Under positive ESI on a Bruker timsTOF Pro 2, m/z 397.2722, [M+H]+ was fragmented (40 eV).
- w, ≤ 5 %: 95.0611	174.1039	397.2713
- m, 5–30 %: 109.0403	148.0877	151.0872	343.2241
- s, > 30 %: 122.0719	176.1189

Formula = C22H32N6O
Smiles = Cc1ccc(N2CCC(N(CC3CC3)C(=O)c3cc(C)n(C(C)C)n3)CC2)nn1
